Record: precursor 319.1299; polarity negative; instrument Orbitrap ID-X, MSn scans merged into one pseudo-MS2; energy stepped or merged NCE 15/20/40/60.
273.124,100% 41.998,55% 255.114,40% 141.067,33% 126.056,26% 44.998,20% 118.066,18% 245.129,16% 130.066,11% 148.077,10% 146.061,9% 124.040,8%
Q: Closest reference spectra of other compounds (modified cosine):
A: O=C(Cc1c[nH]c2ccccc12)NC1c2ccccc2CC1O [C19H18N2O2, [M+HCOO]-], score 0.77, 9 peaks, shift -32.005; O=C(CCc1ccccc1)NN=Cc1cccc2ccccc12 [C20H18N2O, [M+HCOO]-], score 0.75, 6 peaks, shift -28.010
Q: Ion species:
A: [M+HCOO]-
Q: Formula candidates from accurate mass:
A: C15H18N2O3 (-0.2 ppm), C12H22ClF3O (+2.1 ppm), C10H19ClN6O (+3.0 ppm), C10H21F3N2OS (-3.5 ppm); 11 CHNOPSFCl formulas within 5 ppm
Q: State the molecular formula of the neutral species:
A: C15H18N2O3
Q: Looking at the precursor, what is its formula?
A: C16H19N2O5-
Q: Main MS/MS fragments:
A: 273.124 C15H17N2O3-; 255.114 C15H15N2O2-; 41.998 CNO-
Q: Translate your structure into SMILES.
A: O=C1CC(C(=O)NC2c3ccccc3CC2O)CCN1
